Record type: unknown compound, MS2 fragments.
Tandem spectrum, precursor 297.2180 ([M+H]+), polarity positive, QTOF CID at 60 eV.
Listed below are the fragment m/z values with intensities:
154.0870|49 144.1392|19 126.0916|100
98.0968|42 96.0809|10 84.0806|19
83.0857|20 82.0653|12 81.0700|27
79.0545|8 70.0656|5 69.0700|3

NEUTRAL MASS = 296.2100
PRECURSOR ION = C16H29N2O3+
FRAGMENTS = 154.0870 C8H12NO2+; 126.0916 C7H12NO+; 98.0968 C6H12N+; 83.0857 C6H11+; 81.0700 C6H9+
DIAGNOSTIC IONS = 84.0806 = tetrahydropyridinium (piperidine type)
FORMULA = C16H28N2O3
RDBE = 4
GROUPS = amide; lactam; alcohol; piperidine
SMILES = O=C1NCCCCC1CC(=O)N1CCC(CCCO)CC1
